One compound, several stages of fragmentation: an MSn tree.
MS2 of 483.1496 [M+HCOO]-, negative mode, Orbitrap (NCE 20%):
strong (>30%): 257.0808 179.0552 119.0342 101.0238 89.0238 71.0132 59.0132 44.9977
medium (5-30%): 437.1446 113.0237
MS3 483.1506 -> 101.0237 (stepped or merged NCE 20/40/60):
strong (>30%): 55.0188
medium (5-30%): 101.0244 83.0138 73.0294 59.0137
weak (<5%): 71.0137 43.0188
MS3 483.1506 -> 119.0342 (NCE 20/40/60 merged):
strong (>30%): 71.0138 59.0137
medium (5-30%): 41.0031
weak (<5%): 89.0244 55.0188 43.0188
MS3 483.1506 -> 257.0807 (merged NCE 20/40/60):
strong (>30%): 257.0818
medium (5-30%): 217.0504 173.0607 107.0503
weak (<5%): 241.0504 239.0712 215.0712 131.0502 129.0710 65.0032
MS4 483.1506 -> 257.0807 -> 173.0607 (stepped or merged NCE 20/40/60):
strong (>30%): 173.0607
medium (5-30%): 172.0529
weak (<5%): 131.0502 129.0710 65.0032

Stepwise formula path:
C22H27O12- -(C18H22O9)-> C4H5O3-
C22H27O12- -(C18H20O8)-> C4H7O4-
C22H27O12- -(C7H14O8)-> C15H13O4- -(C4H4O2)-> C11H9O2-
Give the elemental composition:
C21H26O10
Suggested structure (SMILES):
Cc1cc(=O)c2c(O)c3c(cc2o1)OC(C)(C)C(OC1OC(CO)C(O)C(O)C1O)C3
Identified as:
sec-o-Glucosylhamaudol
Natural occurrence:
Saposhnikovia divaricata, Angelica japonica, Angelica genuflexa
